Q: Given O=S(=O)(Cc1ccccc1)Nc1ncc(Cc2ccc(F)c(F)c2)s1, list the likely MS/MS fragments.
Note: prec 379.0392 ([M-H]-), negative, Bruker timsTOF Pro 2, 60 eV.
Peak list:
84.9869 3
97.9946 4 C3H2N2S-
111.0026 4 C4H3N2S-
113.0213 2
152.0316 7
164.0319 100
168.9929 20
170.0005 11
179.0424 3
182.0016 7
190.0353 24
191.0428 80
196.0040 6
203.0091 3
223.0150 39 C10H5F2N2S-
Collision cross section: 183.7
